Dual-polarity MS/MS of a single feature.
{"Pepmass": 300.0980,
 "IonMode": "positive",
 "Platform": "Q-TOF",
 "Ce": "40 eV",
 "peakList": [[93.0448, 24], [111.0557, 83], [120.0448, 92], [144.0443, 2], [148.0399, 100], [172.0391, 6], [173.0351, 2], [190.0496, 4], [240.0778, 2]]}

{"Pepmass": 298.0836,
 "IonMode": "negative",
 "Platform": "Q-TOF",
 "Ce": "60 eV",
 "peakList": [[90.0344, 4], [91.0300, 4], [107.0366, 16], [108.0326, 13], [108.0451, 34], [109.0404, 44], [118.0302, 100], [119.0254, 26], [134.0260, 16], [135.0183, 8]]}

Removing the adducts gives 299.0907 from 300.0980 as [M+H]+, 299.0909 from 298.0836 as [M-H]-.
Q: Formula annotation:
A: C15H13N3O4
Q: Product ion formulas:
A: from the [M+H]+ precursor, 172.0391 C10H6NO2+; 148.0399 C8H6NO2+; 120.0448 C7H6NO+; 111.0557 C5H7N2O+; 93.0448 C5H5N2+
Q: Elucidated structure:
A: O=C(CC1Oc2ccccc2NC1=O)Nc1cccnc1O
